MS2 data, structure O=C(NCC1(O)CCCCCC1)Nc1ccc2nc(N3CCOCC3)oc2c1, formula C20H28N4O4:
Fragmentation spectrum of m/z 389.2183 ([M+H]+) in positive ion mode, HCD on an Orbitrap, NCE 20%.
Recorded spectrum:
126.1276 <9> (C8H16N+);
246.0875 <42> (C12H12N3O3+);
371.2074 <11> (C20H27N4O3+);
389.2181 <100> (C20H29N4O4+)
